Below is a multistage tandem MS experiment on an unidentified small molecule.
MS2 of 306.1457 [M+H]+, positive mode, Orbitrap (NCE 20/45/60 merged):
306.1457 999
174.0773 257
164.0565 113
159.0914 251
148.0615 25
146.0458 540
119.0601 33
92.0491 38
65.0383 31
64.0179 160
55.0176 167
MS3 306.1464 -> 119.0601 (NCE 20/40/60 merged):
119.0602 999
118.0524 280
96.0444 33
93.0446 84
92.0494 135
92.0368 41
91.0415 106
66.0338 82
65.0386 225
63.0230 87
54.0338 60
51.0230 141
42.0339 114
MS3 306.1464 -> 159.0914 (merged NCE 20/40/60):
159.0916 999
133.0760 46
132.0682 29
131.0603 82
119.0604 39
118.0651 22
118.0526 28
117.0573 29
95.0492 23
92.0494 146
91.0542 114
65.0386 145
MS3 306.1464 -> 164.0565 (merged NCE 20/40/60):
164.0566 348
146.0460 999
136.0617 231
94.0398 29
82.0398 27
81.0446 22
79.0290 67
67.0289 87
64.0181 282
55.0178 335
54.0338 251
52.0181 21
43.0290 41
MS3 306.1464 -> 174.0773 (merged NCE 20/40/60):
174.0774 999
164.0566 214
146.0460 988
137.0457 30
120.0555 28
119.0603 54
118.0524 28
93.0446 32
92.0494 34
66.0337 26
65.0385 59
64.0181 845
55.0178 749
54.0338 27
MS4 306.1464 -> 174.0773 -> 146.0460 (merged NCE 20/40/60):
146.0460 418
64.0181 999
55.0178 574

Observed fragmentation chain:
C16H16N7+ -(C9H9N5)-> C7H7N2+
C16H16N7+ -(C6H5N5)-> C10H11N2+
C16H16N7+ -(C8H8N2)-> C8H8N5+ -(C2H4)-> C6H4N5+
formula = C16H15N7
smiles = Cc1nc2ccccc2n1C1CN(c2ccc3nncn3n2)C1
